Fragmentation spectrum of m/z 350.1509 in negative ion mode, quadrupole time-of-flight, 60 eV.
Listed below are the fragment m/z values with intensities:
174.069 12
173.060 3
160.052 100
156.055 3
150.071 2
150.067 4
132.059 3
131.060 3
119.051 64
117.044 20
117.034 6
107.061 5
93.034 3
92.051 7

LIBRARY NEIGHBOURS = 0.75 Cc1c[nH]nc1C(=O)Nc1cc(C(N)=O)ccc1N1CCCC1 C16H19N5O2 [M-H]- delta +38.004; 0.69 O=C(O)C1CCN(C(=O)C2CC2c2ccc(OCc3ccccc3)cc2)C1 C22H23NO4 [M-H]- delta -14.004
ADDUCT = [M-H]-
CANDIDATE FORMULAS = C20H21N3O3 (-0.3 ppm), C13H26F4NO3P (-1.3 ppm), C18H20F3N3O (+6.6 ppm); 53 CHNOPSFCl formulas within 10 ppm
FORMULA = C20H21N3O3
SMILES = NC(=O)c1ccc(N2CCCC2)c(NC(=O)C2Cc3ccccc3O2)c1
